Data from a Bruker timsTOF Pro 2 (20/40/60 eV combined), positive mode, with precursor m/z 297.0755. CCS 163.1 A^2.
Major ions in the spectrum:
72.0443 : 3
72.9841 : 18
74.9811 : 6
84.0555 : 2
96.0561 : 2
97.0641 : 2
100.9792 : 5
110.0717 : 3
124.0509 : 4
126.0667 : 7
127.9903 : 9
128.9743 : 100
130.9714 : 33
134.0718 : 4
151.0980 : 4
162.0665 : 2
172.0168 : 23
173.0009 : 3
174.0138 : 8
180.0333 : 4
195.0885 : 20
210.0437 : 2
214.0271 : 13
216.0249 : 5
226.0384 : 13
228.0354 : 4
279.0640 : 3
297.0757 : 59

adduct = [M+H]+
neutral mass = 296.0676
formula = C12H13ClN4O3
smiles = Cc1n[nH]c(C2CN(C(=O)c3ccc(Cl)o3)CCO2)n1
name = 4-(5-chlorofuran-2-carbonyl)-2-(3-methyl-1H-1,2,4-triazol-5-yl)morpholine
